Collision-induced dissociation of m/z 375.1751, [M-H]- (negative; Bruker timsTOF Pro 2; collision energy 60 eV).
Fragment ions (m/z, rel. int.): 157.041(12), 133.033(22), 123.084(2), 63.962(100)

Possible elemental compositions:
C20H28N2O3S (+0.8 ppm), C18H30FO5P (+2.4 ppm), C12H27ClF2N6O3 (+6.0 ppm); 78 CHNOPSFCl formulas within 10 ppm
Composition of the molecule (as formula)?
C20H28N2O3S
Annotate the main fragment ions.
157.041 C9H5N2O-, 133.033 C5H9O2S-, 63.962 O2S-
Best-matching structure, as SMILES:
CC(C)Cn1ccc2cc(NC(=O)CCS(=O)(=O)C3CCCC3)ccc21
